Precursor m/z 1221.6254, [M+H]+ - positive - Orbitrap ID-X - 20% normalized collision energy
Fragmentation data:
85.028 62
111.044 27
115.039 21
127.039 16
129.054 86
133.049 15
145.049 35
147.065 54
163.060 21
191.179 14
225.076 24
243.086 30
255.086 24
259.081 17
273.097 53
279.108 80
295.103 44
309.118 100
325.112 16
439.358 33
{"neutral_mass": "1220.6190", "precursor_ion": "C59H97O26+", "fragments": "309.118 C12H21O9+, 279.108 C11H19O8+, 147.065 C6H11O4+, 129.054 C6H9O3+, 85.028 C4H5O2+", "formula": "C59H96O26", "rdbe": "12", "class": "Lipids and lipid-like molecules > Prenol lipids", "np_class": "Terpenoids; Triterpenoids", "groups": "ester, alcohol, glycoside", "smiles": "CC1OC(OC2C(CO)OC(OCC3OC(OC(=O)C45CCC(C)(C)CC4C4=CCC6C7(C)CCC(OC8OCC(O)C(O)C8OC8OC(CO)C(O)C(O)C8O)C(C)(C)C7CCC6(C)C4(C)CC5)C(O)C(O)C3O)C(O)C2O)C(O)C(O)C1O", "name": "Ciwujianoside A1"}
